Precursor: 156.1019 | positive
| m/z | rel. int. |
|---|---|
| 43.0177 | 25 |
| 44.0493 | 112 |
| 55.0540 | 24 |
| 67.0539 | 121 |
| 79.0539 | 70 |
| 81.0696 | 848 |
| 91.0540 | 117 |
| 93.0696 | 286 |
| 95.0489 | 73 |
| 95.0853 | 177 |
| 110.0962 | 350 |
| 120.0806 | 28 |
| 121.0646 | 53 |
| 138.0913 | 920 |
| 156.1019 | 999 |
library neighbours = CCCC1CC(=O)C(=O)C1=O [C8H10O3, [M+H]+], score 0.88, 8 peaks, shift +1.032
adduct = [M+H]+
formula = C8H13NO2
smiles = O=C(O)C1C2CCC1CNC2
name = 3-AZABICYCLO[3.2.1]OCTANE-8-CARBOXYLIC ACID
instrument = Orbitrap ID-X
collision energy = NCE 45
